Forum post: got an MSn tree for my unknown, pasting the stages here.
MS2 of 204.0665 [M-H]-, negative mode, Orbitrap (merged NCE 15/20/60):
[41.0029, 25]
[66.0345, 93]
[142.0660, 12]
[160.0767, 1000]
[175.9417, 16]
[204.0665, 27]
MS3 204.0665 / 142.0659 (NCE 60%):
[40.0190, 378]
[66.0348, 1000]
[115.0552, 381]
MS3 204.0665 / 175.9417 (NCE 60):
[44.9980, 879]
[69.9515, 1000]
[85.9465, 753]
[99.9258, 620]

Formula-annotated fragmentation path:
C11H10NO3-, minus CH2O3 gives C10H8N-
Q: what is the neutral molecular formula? C11H11NO3. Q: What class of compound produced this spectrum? Benzenoids > Benzene and substituted derivatives. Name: Zenuzolac. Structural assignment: O=C(O)CC1CC(c2ccccc2)=NO1.
